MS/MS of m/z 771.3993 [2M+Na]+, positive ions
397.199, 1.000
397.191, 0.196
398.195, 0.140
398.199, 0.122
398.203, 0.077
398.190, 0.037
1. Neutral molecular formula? C18H26N6O3
2. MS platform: Bruker timsTOF Pro 2
3. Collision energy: 40 eV
